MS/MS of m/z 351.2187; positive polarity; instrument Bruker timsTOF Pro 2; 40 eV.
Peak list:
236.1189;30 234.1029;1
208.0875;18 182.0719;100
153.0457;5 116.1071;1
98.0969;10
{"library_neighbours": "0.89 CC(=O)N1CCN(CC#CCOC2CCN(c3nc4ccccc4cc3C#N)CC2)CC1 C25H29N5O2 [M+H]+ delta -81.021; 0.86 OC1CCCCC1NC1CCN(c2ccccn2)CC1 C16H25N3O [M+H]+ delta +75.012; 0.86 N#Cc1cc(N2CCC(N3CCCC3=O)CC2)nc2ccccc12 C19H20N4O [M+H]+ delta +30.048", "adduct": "[M+H]+", "candidate_formulas": "C21H26N4O (+2.2 ppm), C16H26F4N4 (+5.9 ppm), C17H32ClFN2O2 (-6.3 ppm); 27 CHNOPSFCl formulas within 10 ppm", "formula": "C21H26N4O", "fragments": "236.1189 C15H14N3+; 208.0875 C13H10N3+; 182.0719 C11H8N3+", "smiles": "N#Cc1cc(N2CCC(OCCN3CCCC3)CC2)nc2ccccc12"}
